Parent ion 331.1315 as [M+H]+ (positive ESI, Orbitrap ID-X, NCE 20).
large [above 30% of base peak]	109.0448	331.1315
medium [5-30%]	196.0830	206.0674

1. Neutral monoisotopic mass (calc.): 330.1241
2. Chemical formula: C15H15FN6O2
3. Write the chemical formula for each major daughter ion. 206.0674 C8H8N5O2+; 109.0448 C7H6F+
4. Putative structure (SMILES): CCn1nnc2c(=O)n(CC(=O)NCc3ccc(F)cc3)cnc21
